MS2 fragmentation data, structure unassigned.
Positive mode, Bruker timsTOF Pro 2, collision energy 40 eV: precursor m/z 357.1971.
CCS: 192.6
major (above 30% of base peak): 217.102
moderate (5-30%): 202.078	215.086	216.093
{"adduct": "[M+H]+", "neutral_mass": "356.1889", "fragments": "217.102 C17H13+; 216.093 C17H12+; 215.086 C17H11+", "formula": "C24H24N2O", "smiles": "O=C(NC(c1ccccc1)c1cccc2ccccc12)C1CC12CCNC2"}
